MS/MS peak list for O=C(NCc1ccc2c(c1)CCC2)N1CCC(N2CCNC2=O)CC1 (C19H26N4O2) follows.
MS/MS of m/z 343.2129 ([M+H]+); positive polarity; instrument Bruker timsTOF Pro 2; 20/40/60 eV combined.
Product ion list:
ProductMz  Int.
87.055  44
91.055  148
115.055  43
116.063  78
125.072  101
131.086  1000
152.084  101
170.130  53
196.109  171
213.136  65
326.186  106
343.213  72
Ion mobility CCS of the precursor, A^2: 182.1
